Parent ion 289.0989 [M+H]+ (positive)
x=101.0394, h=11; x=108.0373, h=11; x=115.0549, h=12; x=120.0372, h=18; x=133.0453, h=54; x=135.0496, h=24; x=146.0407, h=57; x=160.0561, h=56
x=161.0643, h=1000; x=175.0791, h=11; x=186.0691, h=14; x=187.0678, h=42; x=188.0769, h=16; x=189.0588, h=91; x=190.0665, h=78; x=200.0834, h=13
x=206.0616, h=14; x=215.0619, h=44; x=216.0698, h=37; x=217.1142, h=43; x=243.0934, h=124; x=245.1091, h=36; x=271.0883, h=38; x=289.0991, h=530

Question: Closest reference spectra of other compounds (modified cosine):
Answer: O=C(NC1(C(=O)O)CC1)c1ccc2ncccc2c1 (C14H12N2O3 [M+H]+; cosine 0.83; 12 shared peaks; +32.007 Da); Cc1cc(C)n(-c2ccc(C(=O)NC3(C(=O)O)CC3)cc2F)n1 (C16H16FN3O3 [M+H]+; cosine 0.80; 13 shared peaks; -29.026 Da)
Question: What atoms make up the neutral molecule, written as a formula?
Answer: C15H13FN2O3
Question: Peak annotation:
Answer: 243.0934 C14H12FN2O+, 189.0588 C11H8FNO+, 161.0643 C10H8FN+
Question: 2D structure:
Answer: Cc1cc(C(=O)NC2(C(=O)O)CC2)c2ccc(F)cc2n1
Question: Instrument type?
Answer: Bruker timsTOF Pro 2
Question: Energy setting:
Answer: stepped 20/40/60 eV
Question: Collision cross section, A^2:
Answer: 166.6
